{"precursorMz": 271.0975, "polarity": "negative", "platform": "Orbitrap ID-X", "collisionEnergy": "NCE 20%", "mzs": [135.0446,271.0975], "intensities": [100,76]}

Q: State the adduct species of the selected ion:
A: [M-H]-
Q: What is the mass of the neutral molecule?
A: 272.1049
Q: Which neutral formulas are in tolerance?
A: C16H16O4 (-0.3 ppm), C9H22ClN2O3P (-3.2 ppm), C11H19F3O2S (-3.7 ppm), C10H22Cl2N2O2 (-3.9 ppm); 16 CHNOPSFCl formulas within 5 ppm
Q: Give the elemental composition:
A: C16H16O4
Q: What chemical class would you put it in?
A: Linear 1,3-diarylpropanoids
Q: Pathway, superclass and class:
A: Shikimates and Phenylpropanoids > Flavonoids > Chalcones
Q: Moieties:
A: ketone; phenol; methoxy; benzene ring
Q: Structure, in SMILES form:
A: COc1cc(O)ccc1CCC(=O)c1ccc(O)cc1
Q: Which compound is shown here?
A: Loureirin C
Q: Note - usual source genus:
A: Dracaena
